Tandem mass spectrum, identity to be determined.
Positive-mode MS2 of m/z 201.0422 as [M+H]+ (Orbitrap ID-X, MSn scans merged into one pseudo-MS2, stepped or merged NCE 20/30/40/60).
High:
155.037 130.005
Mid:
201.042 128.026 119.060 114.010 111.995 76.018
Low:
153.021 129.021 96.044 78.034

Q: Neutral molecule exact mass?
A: 200.0353
Q: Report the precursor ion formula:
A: C8H10ClN2O2+
Q: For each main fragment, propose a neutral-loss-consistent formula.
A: 155.037 C7H8ClN2+; 153.021 C7H6ClN2+; 119.060 C7H7N2+; 114.010 C5H5ClN+; 111.995 C5H3ClN+; 76.018 C5H2N+
Q: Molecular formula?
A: C8H9ClN2O2
Q: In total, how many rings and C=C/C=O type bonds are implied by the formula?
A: 5
Q: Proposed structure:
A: CN(CC(=O)O)c1ccc(Cl)cn1
Q: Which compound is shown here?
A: 2-[(5-chloropyridin-2-yl)(methyl)amino]acetic acid
